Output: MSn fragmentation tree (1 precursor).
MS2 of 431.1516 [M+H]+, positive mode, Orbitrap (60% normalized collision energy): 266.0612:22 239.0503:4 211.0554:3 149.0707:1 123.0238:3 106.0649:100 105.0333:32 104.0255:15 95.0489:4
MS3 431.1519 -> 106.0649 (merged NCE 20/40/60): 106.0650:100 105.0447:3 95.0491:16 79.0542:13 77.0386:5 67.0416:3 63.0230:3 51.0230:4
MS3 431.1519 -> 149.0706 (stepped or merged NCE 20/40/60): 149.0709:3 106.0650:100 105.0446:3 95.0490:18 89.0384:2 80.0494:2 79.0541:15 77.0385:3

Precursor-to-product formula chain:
C24H20FN4O3+ -(C17H12FN3O3)-> C7H8N+
C24H20FN4O3+ -(C16H11FN2O2)-> C8H9N2O+
formula: C24H19FN4O3
smiles: NC(=O)Nc1ccc(CNC(=O)c2ccccc2-c2ncc(-c3ccc(F)cc3)o2)cc1
